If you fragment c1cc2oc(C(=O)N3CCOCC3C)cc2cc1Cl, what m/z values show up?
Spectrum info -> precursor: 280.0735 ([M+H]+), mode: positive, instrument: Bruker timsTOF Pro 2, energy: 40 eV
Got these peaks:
178.990 100 C9H4ClO2+
123.000 33 C7H4Cl+
189.052 13
171.092 4
CCS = 162.1
